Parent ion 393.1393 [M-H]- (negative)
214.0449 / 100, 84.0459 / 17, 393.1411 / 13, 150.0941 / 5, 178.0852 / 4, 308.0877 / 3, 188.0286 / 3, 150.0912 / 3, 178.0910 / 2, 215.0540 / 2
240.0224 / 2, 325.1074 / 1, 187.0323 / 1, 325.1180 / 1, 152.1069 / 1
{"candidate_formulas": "C21H28ClO3P (+0.3 ppm), C21H22N4O2S (+0.6 ppm), C14H28F2O8S (-1.8 ppm), C14H24F5N2O3P (+5.3 ppm), C16H30Cl2F2O4 (-5.9 ppm); 143 CHNOPSFCl formulas within 10 ppm", "formula": "C21H22N4O2S", "rdbe": "13", "groups": "amide, benzene ring, piperidine, imidazole, thiazole", "smiles": "O=C(Nc1ccc(-c2cn3ccsc3n2)cc1)C1CCN(C(=O)C2CC2)CC1", "instrument": "Bruker timsTOF Pro 2", "collision_energy": "40 eV", "ccs": "211.8"}
